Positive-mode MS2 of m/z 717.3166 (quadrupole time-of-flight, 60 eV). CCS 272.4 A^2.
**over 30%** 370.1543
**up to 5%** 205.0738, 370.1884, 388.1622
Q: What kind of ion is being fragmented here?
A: [2M+Na]+
Q: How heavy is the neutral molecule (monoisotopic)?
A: 347.1634
Q: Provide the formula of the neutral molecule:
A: C21H21N3O2
Q: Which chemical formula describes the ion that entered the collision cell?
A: C42H42N6NaO4+
Q: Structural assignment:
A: O=C(NCC1CCCC1)c1nn(-c2ccccc2)c(=O)c2ccccc12
